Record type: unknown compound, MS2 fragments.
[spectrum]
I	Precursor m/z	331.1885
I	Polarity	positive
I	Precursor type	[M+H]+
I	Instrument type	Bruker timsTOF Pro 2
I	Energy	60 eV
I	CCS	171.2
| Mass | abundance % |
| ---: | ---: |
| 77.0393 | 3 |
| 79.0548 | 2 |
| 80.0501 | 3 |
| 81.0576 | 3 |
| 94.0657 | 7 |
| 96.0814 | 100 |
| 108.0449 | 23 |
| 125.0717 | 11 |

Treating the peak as [M+H]+ leaves a neutral of 331.1885 - 1.0073 = 330.1812 Da.
38 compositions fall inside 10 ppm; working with C16H22N6O2 (+2.4 ppm; RDBE 9).
Proposed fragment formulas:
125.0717 C6H9N2O+, loss of C10H14N4O
108.0449 C6H6NO+, loss of C10H17N5O
96.0814 C6H10N+, loss of C10H13N5O2
94.0657 C6H8N+, loss of C10H15N5O2
81.0576 C5H7N+, loss of C11H16N5O2
80.0501 C5H6N+, loss of C11H17N5O2
Output: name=N-{[4-({1-[2-(1H-1,2,4-triazol-1-yl)ethyl]pyrrolidin-3-yl}oxy)pyridin-2-yl]methyl}acetamide; formula=C16H22N6O2; smiles=CC(=O)NCc1cc(OC2CCN(CCn3cncn3)C2)ccn1
Some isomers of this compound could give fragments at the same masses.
